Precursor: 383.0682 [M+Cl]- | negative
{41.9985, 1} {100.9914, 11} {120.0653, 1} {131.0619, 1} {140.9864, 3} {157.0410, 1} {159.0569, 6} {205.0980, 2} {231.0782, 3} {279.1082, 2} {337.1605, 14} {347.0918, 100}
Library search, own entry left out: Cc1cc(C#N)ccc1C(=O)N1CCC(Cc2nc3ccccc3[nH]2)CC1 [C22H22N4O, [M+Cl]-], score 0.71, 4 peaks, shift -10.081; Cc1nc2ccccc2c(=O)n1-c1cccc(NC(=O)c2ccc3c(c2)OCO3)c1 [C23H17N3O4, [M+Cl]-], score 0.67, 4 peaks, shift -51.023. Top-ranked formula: C16H17ClN4O3. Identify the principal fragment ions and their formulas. 347.0918 C16H16ClN4O3-; 159.0569 C9H7N2O-; 100.9914 C3H2ClN2-. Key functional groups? amide; methoxy; benzene ring; pyrazole; aryl chloride. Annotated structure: c12cc(NC(=O)Cn3cc(Cl)cn3)ccc1N(C(=O)COC)CC2. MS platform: Orbitrap ID-X. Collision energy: stepped or merged NCE 15/20/60.
